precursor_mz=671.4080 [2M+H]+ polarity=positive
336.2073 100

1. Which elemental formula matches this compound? C21H25N3O
2. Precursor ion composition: C42H51N6O2+
3. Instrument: Bruker timsTOF Pro 2
4. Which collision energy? 20 eV
5. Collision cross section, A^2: 276.1
